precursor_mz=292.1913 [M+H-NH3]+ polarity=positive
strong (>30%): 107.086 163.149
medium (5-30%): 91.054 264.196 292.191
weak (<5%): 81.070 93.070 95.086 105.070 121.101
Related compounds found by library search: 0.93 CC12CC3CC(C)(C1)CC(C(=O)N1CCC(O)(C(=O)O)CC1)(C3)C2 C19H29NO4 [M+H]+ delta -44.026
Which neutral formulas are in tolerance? C17H28N2O3 (+1.9 ppm), C17H28F4 (-6.9 ppm), C14H32N2O3S (-9.1 ppm); 15 CHNOPSFCl formulas within 10 ppm
Write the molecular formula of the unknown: C17H28N2O3
Structure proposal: C1C2(C)CC3CC(C)(C2)CC1(C(=O)NC(COC)C(N)=O)C3
Instrument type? Bruker timsTOF Pro 2
Energy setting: 20/40/60 eV combined
CCS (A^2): 169.2
